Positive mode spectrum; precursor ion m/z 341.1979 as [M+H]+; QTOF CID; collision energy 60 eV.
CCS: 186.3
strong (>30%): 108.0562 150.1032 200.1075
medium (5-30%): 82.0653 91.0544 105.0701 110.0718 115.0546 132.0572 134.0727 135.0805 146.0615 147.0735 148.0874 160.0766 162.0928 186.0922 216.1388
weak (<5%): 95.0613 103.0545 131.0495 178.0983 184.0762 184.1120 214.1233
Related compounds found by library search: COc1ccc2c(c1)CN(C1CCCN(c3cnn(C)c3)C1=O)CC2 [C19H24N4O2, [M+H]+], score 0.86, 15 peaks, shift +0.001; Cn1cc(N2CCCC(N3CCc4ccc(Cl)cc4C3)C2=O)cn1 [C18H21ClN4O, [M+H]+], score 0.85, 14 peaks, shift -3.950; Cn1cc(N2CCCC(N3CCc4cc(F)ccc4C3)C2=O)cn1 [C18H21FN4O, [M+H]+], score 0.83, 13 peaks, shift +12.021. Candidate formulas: C19H24N4O2 (+2.1 ppm), C15H29FO7 (+2.6 ppm), C12H21FN10O (+6.6 ppm), C14H22F2N8 (-8.6 ppm), C17H23F3N4 (+9.2 ppm); 39 CHNOPSFCl formulas within 10 ppm. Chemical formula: C19H24N4O2. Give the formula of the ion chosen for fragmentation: C19H25N4O2+. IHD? 10. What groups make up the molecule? lactam, methoxy, tertiary amine, benzene ring, pyrazole. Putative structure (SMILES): COc1cccc2c1CCN(C1CCCN(c3cnn(C)c3)C1=O)C2. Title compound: 3-(5-methoxy-1,2,3,4-tetrahydroisoquinolin-2-yl)-1-(1-methyl-1H-pyrazol-4-yl)piperidin-2-one.
